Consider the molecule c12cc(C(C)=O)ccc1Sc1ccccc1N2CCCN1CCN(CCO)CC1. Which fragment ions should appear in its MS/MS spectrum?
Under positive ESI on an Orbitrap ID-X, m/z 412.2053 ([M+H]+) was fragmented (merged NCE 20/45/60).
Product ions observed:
s (>30%) at m/z 412.2050 [C23H30N3O2S+]	171.1491 [C9H19N2O+]	143.1178 [C7H15N2O+]	100.0755 [C5H10NO+]	98.0837 [C5H10N2+]	70.0650 [C4H8N+].
m (5-30%) at m/z 254.0633 [C15H12NOS+]	222.0914 [C15H12NO+]	113.1072 [C6H13N2+]	98.0962 [C6H12N+].
w (<5%) at m/z 239.0762 [C15H13NS+]	128.0943 [C6H12N2O+]	97.0759 [C5H9N2+]	84.0806 [C5H10N+]	56.0494 [C3H6N+]	42.0338 [C2H4N+].
